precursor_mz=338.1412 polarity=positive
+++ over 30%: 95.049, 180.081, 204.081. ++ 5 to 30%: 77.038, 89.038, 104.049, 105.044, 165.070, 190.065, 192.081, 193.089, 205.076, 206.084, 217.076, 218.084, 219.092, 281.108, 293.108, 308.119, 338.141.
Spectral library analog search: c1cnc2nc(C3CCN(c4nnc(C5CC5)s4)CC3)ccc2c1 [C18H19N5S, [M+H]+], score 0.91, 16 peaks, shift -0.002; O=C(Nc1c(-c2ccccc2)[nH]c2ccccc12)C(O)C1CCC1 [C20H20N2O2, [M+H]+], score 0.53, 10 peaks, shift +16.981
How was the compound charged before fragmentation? [M+H]+
So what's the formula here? C21H15N5
Q: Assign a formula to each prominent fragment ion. 219.092 C15H11N2+, 218.084 C15H10N2+, 217.076 C15H9N2+, 204.081 C15H10N+, 77.038 C6H5+
Which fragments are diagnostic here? 77.038 = phenyl
Which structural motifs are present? benzene ring, pyrazole
Which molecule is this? 1-(1,3-diphenyl-1H-pyrazol-4-yl)-1H-1,2,3-benzotriazole
What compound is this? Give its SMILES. c1ccc(-c2nn(-c3ccccc3)cc2-n2nnc3ccccc32)cc1
Instrument: Orbitrap ID-X
Energy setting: NCE 60%
